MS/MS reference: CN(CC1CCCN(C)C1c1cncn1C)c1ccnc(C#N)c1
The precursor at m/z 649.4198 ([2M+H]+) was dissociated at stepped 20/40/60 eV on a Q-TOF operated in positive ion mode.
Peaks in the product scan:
# high (>30%)
325.215 [C18H25N6+]
# mid (5-30%)
83.061 [C4H7N2+] 110.097 [C7H12N+] 146.072 [C8H8N3+] 243.161 [C14H19N4+]
Ion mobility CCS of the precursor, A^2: 243.0
